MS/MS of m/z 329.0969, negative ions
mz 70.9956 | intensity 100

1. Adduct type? [M-H]-
2. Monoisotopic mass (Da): 330.1038
3. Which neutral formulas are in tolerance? C17H18N2O3S (+1.1 ppm), C10H24ClN4O2PS (-1.3 ppm), C12H25Cl2N2O2P (+3.4 ppm), C11H19N6O2PS (+4.2 ppm); 37 CHNOPSFCl formulas within 5 ppm
4. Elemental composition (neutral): C17H18N2O3S
5. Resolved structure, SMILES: Cc1nc(CNC(=O)C2CCCc3ccccc32)sc1C(=O)O
6. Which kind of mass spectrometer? Orbitrap ID-X
7. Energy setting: NCE 60%
